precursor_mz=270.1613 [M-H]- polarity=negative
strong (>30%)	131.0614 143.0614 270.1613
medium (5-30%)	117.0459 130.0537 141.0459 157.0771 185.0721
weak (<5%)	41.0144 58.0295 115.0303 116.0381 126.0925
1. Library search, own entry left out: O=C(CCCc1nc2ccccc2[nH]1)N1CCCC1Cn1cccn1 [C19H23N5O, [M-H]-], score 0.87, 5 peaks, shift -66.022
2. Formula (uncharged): C16H21N3O
3. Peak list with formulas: 185.0721 C11H9N2O-; 143.0614 C9H7N2-; 131.0614 C8H7N2-; 130.0537 C8H6N2-; 117.0459 C7H5N2-
4. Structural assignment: C1CCCC1NC(=O)CCCc1nc2ccccc2[nH]1
5. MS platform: Orbitrap ID-X, MSn scans merged into one pseudo-MS2
6. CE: NCE 20/40/45/60 merged
